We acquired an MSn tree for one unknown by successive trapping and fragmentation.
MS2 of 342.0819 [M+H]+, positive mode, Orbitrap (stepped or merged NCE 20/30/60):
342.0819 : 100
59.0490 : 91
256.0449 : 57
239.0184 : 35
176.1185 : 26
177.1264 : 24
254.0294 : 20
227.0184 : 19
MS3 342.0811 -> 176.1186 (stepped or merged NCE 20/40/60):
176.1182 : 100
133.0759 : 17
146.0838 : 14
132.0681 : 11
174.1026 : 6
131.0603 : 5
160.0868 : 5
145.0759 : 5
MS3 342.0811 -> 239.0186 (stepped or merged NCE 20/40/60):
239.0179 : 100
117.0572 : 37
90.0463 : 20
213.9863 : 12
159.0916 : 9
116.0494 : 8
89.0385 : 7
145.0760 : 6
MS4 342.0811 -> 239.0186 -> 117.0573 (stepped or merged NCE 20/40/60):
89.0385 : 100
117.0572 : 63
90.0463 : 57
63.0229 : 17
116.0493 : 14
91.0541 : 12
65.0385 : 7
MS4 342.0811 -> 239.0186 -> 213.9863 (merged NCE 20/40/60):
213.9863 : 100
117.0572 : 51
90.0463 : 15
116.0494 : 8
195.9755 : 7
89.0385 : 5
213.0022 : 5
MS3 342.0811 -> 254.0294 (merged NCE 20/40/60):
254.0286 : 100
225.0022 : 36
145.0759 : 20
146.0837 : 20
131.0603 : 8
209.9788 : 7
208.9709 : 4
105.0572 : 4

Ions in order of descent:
C14H21BrN3O2+ -(C4H7BrO2)-> C10H14N3+
C14H21BrN3O2+ -(C4H9NO2)-> C10H12BrN2+ -(C2H5BrN)-> C8H7N+
C14H21BrN3O2+ -(C4H8O2)-> C10H13BrN3+
Formula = C14H20BrN3O2
Smiles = COC(C)C(=O)N1CCc2c(Br)cnc(N(C)C)c2C1
